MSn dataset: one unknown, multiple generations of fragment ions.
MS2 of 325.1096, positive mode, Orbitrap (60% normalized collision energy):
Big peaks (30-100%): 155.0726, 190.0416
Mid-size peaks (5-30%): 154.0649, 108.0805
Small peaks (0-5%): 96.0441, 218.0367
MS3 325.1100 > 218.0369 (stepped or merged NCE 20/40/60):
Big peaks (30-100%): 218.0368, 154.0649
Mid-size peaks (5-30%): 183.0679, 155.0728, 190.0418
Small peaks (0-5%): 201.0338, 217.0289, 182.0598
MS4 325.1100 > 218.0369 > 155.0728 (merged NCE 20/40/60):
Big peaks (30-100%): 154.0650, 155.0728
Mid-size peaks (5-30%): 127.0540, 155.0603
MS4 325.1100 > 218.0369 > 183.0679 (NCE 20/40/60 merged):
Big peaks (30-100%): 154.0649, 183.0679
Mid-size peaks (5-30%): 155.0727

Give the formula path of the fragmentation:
C19H18ClN2O+ -(C7H9N)-> C12H9ClNO+ -(CClO)-> C11H9N+
C19H18ClN2O+ -(C7H9N)-> C12H9ClNO+ -(Cl)-> C12H9NO+
- Give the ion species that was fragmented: [M+H]+
- Determine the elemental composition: C19H17ClN2O
- Structure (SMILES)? Cc1ccccc1NC(=O)Cc1cccn1-c1ccc(Cl)cc1
